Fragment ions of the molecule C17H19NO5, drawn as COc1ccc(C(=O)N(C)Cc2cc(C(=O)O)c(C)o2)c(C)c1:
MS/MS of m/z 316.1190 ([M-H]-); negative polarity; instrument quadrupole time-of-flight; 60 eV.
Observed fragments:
	106.043 = 999 [C7H6O-]
	121.066 = 560 [C8H9O-]
	134.039 = 131 [C8H6O2-]
	186.070 = 104
